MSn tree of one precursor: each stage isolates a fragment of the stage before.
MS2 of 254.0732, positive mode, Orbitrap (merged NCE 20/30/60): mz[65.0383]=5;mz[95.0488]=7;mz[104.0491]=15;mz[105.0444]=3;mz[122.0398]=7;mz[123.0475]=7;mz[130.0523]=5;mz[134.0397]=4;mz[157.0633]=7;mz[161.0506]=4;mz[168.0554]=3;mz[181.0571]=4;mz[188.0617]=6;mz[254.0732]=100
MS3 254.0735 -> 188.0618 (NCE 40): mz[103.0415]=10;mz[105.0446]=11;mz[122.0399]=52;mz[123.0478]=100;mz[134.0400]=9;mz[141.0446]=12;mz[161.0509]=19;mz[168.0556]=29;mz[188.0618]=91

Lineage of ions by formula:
C11H10F2N3O2+ -(CH3FO2)-> C10H7FN3+
Adduct: [M+H]+
Formula: C11H9F2N3O2
Smiles: O=C(O)c1cc2nc(C3CC3)cc(C(F)F)n2n1
